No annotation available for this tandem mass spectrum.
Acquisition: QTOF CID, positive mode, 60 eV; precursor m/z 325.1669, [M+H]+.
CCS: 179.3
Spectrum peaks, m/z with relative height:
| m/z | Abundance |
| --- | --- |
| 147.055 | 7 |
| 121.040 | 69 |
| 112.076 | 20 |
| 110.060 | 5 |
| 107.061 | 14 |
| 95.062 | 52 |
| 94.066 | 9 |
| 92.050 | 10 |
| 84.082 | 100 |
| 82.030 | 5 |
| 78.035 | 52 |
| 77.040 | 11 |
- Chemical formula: C18H20N4O2
- Structural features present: amide; urea; benzene ring; pyridine; piperidine
- Translate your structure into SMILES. O=C(Nc1cccnc1)C1CCCN(C(=O)Nc2ccccc2)C1
- Assigned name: N1-phenyl-N3-(pyridin-3-yl)piperidine-1,3-dicarboxamide
